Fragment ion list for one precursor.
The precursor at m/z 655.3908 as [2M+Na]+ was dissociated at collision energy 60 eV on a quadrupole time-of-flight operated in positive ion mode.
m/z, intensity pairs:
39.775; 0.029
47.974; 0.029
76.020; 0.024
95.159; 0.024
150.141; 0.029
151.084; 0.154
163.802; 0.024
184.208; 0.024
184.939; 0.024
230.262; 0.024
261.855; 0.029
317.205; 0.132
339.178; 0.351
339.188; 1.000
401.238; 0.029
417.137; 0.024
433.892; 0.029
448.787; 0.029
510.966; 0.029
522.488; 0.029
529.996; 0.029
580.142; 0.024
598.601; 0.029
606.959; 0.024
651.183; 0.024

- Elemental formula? C16H24N6O
- Structural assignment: Cc1cc(NC(=O)NCCc2cn[nH]c2)nn1C1CCCCC1
